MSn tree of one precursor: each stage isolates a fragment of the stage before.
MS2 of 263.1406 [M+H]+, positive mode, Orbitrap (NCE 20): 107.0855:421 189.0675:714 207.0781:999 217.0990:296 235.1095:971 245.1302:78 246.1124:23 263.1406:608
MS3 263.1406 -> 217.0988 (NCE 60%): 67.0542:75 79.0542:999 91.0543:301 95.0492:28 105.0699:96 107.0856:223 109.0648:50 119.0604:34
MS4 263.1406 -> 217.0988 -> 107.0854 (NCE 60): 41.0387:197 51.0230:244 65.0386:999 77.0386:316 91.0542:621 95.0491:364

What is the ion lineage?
C12H24O4P+ -(C2H6O)-> C10H18O3P+ -(C2H7O3P)-> C8H11+
Formula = C12H23O4P
Smiles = CCOP(=O)(CC(=O)C1CCCCC1)OCC
